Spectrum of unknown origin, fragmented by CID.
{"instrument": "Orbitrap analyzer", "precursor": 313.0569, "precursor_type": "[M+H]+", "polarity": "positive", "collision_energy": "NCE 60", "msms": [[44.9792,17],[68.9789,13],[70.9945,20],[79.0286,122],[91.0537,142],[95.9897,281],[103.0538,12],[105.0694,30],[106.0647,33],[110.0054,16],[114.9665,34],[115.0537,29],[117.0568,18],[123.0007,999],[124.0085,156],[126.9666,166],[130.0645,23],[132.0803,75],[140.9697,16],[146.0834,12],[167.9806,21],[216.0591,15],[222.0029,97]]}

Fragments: 222.0029 C8H6N4S2+; 91.0537 C7H7+
Diagnostic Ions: 91.0537 = benzyl/tropylium
Formula: C15H12N4S2
Groups: benzene ring; thiophene
Smiles: c1ccc(CCc2nnc3sc(-c4cccs4)nn23)cc1
